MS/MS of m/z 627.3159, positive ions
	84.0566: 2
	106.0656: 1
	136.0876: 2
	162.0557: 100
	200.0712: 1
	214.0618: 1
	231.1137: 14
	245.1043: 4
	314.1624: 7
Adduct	[2M+H]+
Formula	C16H19N5O2
Fragments	314.1624 C16H20N5O2+, 231.1137 C13H15N2O2+, 162.0557 C9H8NO2+
Smiles	CNC(=O)c1cccc(C(=O)N2CCCC2c2nncn2C)c1
Instrument	Bruker timsTOF Pro 2
Collision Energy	60 eV
Ccs	230.6
